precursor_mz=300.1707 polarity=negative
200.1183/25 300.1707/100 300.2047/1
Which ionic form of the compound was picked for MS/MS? [M-H]-
Which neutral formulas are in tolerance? C12H23F4N3O (+0.8 ppm), C14H27ClF3N (-1.4 ppm), C17H23N3O2 (-3.5 ppm); 8 CHNOPSFCl formulas within 5 ppm
What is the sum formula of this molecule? C17H23N3O2
What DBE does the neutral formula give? 8
Enter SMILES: CC(C)(C)OC(=O)N1CCCC(c2nc3ccccc3[nH]2)C1
Which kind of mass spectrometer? Orbitrap ID-X
Energy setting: 20% (normalized)
